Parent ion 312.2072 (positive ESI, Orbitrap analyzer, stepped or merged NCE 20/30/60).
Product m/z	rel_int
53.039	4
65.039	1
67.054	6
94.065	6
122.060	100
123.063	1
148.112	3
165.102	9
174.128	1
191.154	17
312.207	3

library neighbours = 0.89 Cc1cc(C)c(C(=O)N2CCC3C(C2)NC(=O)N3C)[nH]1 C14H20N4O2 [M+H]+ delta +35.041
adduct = [M+H]+
formula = C19H25N3O
fragments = 191.154 C12H19N2+, 165.102 C9H13N2O+, 148.112 C10H14N+, 122.060 C7H8NO+, 94.065 C6H8N+, 53.039 C4H5+
smiles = CCc1ccc(C2CN(C(=O)c3cc(C)[nH]c3C)CCN2)cc1
